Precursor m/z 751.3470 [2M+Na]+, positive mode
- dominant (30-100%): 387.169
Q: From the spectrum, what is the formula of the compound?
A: C22H24N2O3
Q: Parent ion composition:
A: C44H48N4NaO6+
Q: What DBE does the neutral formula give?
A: 12
Q: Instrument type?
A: Bruker timsTOF Pro 2
Q: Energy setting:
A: stepped 20/40/60 eV
Q: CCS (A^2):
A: 263.4
